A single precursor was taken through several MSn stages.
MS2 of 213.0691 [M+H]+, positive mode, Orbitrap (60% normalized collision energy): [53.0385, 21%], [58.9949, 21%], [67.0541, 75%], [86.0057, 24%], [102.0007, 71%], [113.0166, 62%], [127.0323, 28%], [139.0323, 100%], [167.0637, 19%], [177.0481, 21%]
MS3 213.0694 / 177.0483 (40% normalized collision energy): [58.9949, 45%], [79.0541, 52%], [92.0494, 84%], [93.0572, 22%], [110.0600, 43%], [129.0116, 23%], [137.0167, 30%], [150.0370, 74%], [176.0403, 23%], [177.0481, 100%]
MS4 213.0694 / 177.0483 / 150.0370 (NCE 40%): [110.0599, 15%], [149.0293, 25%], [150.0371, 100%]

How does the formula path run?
C9H13N2O2S+, minus H4O2 gives C9H9N2S+, minus CHN gives C8H8NS+
{"formula": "C9H12N2O2S", "smiles": "O=C(O)C1CCCN(c2nccs2)C1", "name": "1-(thiazol-2-yl)piperidine-3-carboxylic acid"}
